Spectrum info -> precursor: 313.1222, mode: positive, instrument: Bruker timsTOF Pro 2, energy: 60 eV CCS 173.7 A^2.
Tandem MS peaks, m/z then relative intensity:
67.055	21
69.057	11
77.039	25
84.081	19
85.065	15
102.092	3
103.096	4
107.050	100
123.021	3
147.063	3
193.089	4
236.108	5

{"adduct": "[M+H]+", "fragments": "84.081 C5H10N+; 77.039 C6H5+; 67.055 C5H7+", "diagnostic_ions": "77.039 = phenyl", "formula": "C14H20N2O4S", "rdbe": "6", "groups": "urea, benzene ring", "smiles": "CS(=O)(=O)c1ccc(CNC(=O)NCC2CCCO2)cc1"}
